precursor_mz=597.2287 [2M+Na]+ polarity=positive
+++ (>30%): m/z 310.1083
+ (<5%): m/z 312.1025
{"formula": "C13H21NO4S", "instrument": "Bruker timsTOF Pro 2", "collision_energy": "20 eV", "ccs": "245.1"}
